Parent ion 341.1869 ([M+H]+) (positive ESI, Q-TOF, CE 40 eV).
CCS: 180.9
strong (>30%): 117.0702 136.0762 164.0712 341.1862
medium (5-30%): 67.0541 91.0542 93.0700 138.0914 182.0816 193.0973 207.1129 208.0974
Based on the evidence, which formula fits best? C20H24N2O3. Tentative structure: CC(C)c1cc(C(=O)N2CCOC(Cc3ccccc3)C2)cc(O)n1. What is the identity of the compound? 4-(2-benzylmorpholine-4-carbonyl)-6-(propan-2-yl)pyridin-2-ol.
